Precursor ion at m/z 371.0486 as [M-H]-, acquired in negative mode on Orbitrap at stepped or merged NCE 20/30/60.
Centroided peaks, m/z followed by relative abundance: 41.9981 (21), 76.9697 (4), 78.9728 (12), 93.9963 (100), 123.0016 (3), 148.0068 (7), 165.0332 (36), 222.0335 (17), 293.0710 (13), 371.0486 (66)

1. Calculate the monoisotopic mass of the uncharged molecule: 372.0562
2. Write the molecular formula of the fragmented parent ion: C13H15N4O5S2-
3. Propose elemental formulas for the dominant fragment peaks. 165.0332 C4H9N2O3S-, 93.9963 CH4NO2S-, 41.9981 CNO-
4. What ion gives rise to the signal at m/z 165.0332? C4H9N2O3S-
5. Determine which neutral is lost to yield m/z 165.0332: C9H6N2O2S
6. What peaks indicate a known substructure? 41.9981 = cyanate
7. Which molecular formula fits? C13H16N4O5S2
8. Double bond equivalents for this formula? 8
9. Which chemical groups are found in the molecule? amide; sulfonamide; thiophene
10. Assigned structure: s1ccc(-c2noc(CCC(=O)NCCC(=O)NS(C)(=O)=O)n2)c1
